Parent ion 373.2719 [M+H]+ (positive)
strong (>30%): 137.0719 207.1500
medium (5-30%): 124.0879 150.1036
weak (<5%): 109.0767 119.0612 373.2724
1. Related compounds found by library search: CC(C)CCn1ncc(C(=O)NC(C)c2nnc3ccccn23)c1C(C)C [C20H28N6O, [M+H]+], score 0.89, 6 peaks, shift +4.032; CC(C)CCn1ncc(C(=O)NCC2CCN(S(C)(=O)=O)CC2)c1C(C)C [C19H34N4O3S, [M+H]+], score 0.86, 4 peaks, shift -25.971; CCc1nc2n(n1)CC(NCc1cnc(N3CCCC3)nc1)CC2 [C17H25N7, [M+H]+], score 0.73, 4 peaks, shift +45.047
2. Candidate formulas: C17H33FN6O2 (-0.7 ppm), C12H34ClFN10 (+1.5 ppm), C20H32N6O (+2.3 ppm), C14H34F2N6O3 (-3.8 ppm), C15H32F4N6 (+5.8 ppm); 18 CHNOPSFCl formulas within 10 ppm
3. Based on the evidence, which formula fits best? C20H32N6O
4. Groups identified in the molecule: amide, pyrazole
5. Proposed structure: CC(NC(=O)c1cnn(CCC(C)C)c1C(C)C)c1nnc2n1CCCC2
6. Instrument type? Bruker timsTOF Pro 2
7. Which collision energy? 40 eV
8. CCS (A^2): 204.3
